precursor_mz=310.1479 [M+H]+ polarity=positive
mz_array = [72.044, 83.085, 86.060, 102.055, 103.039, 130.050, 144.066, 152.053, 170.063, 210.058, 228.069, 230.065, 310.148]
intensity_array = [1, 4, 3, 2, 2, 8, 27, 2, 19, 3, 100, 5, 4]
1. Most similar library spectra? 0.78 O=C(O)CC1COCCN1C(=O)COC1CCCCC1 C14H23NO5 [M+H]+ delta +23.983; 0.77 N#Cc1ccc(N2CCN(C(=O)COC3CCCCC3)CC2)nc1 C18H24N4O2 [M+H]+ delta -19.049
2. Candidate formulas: C16H23NO3S (+2.5 ppm), C13H22ClF2N3O (-4.3 ppm), C13H21F2NO5 (+6.0 ppm), C13H27NO3S2 (-8.4 ppm), C11H21F2N5OS (-9.3 ppm); 25 CHNOPSFCl formulas within 10 ppm
3. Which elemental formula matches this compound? C16H23NO3S
4. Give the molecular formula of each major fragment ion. 230.065 C13H12NOS+; 228.069 C10H14NO3S+; 170.063 C8H12NOS+; 144.066 C6H10NO3+; 130.050 C5H8NO3+
5. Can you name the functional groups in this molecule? amide; morpholine; thiophene
6. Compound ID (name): 2-(cyclohexyloxy)-1-[2-(thiophen-2-yl)morpholin-4-yl]ethan-1-one
7. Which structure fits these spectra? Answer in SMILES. O=C(COC1CCCCC1)N1CCOC(c2cccs2)C1
8. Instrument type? Bruker timsTOF Pro 2
9. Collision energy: 20 eV
10. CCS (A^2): 176.9
